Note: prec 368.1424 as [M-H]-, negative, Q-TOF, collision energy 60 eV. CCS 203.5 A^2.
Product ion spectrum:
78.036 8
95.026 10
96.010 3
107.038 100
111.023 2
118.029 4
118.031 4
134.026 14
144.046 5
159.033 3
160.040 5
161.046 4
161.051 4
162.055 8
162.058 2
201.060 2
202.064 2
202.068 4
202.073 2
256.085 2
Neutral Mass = 369.1489
Fragments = 202.068 C12H9FNO-, 162.055 C9H8NO2-, 160.040 C9H6NO2-, 144.046 C9H6NO-, 118.029 C7H4NO-, 95.026 C4H3N2O-
Formula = C20H20FN3O3
Name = N-[4-(3-fluorophenoxy)phenyl]-3-[3-(propan-2-yl)-1,2,4-oxadiazol-5-yl]propanamide
Smiles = CC(C)c1noc(CCC(=O)Nc2ccc(Oc3cccc(F)c3)cc2)n1
